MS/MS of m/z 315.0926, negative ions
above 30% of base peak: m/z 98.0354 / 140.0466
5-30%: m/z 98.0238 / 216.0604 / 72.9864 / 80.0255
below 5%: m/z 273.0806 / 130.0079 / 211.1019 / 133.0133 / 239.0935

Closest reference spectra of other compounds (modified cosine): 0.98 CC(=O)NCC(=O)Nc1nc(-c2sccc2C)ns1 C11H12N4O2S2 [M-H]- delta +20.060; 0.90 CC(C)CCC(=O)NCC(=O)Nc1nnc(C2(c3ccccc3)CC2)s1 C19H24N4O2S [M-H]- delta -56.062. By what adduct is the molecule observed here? [M-H]-. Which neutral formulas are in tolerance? C15H16N4O2S (+1.5 ppm), C11H24O6S2 (-4.9 ppm), C14H20O6S (+5.7 ppm); 60 CHNOPSFCl formulas within 10 ppm. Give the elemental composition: C15H16N4O2S. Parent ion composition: C15H15N4O2S-. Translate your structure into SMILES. CC(=O)NCC(=O)Nc1nnc(C2(c3ccccc3)CC2)s1. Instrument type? Bruker timsTOF Pro 2. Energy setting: 40 eV. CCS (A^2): 183.0.
